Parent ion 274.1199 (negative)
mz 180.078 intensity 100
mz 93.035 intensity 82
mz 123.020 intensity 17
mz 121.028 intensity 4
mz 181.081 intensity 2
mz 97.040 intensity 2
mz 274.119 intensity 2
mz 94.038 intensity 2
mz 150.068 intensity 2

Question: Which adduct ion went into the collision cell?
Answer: [M-H]-
Question: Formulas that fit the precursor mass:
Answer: C14H17N3O3 (+0.7 ppm), C11H21ClF3NO (+2.9 ppm), C12H16F3N3O (+9.6 ppm); 17 CHNOPSFCl formulas within 10 ppm
Question: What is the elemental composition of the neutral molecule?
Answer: C14H17N3O3
Question: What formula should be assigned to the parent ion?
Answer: C14H16N3O3-
Question: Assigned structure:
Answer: Cc1n[nH]c(C(=O)NC(C)COc2ccccc2)c1O
Question: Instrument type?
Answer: Bruker timsTOF Pro 2
Question: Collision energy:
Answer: 20 eV
Question: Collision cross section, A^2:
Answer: 170.5
